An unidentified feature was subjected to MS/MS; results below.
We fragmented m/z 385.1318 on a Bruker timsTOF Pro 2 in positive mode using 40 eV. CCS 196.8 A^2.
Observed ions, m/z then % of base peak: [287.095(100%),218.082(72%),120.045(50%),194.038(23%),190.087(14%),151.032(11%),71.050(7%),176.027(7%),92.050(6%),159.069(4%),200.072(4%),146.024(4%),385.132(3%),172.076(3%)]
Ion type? [M+H]+
Elemental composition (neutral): C21H21ClN2O3
Structure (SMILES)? O=C(Nc1cccc(C(=O)N2CCc3c(Cl)cccc3C2)c1)C1CCCO1
Name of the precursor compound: N-[3-(5-chloro-1,2,3,4-tetrahydroisoquinoline-2-carbonyl)phenyl]oxolane-2-carboxamide
